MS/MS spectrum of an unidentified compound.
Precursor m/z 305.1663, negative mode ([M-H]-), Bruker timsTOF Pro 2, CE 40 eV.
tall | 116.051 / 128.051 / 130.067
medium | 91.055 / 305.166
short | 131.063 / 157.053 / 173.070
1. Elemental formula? C20H22N2O
2. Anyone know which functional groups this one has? amide; benzene ring; indole
3. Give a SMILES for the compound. CCC(NC(=O)Cc1c[nH]c2ccccc12)c1ccc(C)cc1
